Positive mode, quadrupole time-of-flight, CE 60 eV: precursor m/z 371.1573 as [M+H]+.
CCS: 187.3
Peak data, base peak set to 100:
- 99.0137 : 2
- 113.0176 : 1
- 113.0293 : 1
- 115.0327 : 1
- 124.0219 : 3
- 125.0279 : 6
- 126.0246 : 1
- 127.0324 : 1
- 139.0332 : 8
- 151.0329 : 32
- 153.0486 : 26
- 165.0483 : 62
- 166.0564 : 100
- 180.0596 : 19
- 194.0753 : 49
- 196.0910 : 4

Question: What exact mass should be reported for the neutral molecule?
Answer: 370.1497
Question: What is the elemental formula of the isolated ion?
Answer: C16H27N4O2S2+
Question: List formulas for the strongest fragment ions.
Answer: 194.0753 C9H12N3S+, 166.0564 C8H10N2S+, 165.0483 C8H9N2S+
Question: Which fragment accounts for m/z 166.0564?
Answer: C8H10N2S+
Question: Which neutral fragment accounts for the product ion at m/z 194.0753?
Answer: C7H15NO2S
Question: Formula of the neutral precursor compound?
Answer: C16H26N4O2S2
Question: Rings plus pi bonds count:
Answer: 6
Question: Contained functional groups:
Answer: sulfonamide, imidazole, thiazole
Question: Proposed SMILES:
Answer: Cc1cn2c(CN(C)S(=O)(=O)N(C)C3CCCCC3)c(C)nc2s1
